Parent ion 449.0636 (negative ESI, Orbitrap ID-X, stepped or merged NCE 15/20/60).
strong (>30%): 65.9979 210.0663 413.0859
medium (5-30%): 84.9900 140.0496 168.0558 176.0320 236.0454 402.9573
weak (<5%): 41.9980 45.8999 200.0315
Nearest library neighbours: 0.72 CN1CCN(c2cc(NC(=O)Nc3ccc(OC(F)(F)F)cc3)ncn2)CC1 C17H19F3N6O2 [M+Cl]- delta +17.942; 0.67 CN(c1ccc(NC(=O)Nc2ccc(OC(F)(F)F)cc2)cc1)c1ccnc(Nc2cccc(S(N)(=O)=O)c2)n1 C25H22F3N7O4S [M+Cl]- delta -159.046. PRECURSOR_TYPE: [M+Cl]-. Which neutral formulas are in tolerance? C20H13F3N4O3 (+0.5 ppm), C10H26Cl2FN6O2PS (+1.3 ppm), C15H16F6N4OS (-1.7 ppm), C14H24ClN2O8P (-4.1 ppm), C13H19FN2O12 (+4.8 ppm); 129 CHNOPSFCl formulas within 5 ppm. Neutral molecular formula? C20H13F3N4O3. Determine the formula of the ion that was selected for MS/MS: C20H13ClF3N4O3-. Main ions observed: 413.0859 C20H12F3N4O3-; 210.0663 C12H8N3O-; 65.9979 C3NO-. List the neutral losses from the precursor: ClH (hydrogen chloride) to 413.0859. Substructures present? amide; benzene ring; pyridine; trifluoromethyl. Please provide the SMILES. N(C(=O)Cc1nnc(-c2ccc3ncccc3c2)o1)c1ccc(OC(F)(F)F)cc1.
